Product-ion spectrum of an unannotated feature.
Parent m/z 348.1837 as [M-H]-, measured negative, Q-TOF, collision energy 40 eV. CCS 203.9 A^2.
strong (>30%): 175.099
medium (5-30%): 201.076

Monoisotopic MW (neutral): 349.1903
Formula, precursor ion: C20H22N5O-
Major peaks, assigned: 201.076 C10H9N4O-; 175.099 C9H11N4-
m/z 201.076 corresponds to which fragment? C10H9N4O-
Loss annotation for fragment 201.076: C10H13N
Which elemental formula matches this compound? C20H23N5O
Unsaturation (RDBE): 12
Which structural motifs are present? urea; benzene ring; pyridine
Propose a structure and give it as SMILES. CC(C)c1nnc2ccc(NC(=O)N(C)C3CCc4ccccc43)cn12
